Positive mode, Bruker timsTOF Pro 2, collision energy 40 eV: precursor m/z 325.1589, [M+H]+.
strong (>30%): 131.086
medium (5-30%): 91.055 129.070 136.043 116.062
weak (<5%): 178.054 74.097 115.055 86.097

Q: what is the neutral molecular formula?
C16H24N2O3S
Precursor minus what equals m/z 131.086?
C6H14N2O3S
Suggested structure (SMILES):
CCN(CC)S(=O)(=O)CC(=O)NC1CCc2ccccc2C1
